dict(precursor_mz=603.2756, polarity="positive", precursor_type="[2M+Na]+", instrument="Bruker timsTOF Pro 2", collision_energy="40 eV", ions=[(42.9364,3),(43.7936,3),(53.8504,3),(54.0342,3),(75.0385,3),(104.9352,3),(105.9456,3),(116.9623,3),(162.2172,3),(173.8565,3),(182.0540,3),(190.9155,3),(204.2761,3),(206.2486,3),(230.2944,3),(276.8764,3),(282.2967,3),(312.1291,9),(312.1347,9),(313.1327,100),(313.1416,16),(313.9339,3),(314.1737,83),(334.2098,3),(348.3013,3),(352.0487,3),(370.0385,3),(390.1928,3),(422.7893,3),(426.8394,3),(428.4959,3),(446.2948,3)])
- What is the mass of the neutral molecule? 290.1431
- Suggest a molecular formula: C16H19FN2O2
- Formula, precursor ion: C32H38F2N4NaO4+
- Note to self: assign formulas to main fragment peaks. 313.1327 C16H19FN2NaO2+; 54.0342 C3H4N+
- Predicted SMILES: CCn1cc(C(=O)N2CC(F)CC2CO)c2ccccc21
